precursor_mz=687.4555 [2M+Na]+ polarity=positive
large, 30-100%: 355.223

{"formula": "C17H28N6O", "instrument": "Bruker timsTOF Pro 2", "collision_energy": "stepped 20/40/60 eV", "ccs": "277.0"}
